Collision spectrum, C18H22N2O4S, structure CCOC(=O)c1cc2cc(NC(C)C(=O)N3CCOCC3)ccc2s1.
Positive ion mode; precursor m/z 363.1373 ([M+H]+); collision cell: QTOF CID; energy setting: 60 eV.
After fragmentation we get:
220.043:100 C11H10NO2S+ / 134.019:56 C8H6S+ / 174.037:50 C10H8NS+ / 175.045:32 / 176.051:28 / 149.036:20 / 193.019:15 C9H7NO2S+ / 143.073:15 / 132.081:15 / 178.009:13 C9H6O2S+ / 148.028:13 / 202.033:12 C11H8NOS+
Collision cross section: 194.3
